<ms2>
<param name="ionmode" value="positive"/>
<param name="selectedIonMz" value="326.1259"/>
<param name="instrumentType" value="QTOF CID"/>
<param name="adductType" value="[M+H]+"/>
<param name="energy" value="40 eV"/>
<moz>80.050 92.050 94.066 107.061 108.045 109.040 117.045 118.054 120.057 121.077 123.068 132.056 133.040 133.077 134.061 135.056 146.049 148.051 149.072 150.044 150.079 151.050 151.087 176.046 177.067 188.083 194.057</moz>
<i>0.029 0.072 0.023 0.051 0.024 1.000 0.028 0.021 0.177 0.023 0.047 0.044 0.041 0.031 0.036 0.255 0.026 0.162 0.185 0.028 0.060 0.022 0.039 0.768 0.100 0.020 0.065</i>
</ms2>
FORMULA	C16H15N5O3
SMILES	Cc1cnc2c(c1)N(C(=O)c1cc(-c3ccn(C)n3)on1)CCO2
